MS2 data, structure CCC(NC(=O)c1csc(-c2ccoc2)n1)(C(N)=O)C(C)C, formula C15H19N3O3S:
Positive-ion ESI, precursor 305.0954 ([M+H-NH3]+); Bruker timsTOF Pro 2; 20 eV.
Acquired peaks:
| m/z | rel. int. | ion |
|---|---|---|
| 195.0229 | 100 | C8H7N2O2S+ |
| 277.1014 | 99 | C14H17N2O2S+ |
| 177.9962 | 60 | C8H4NO2S+ |
| 83.0851 | 8 | C6H11+ |
| 217.9994 | 3 |  |
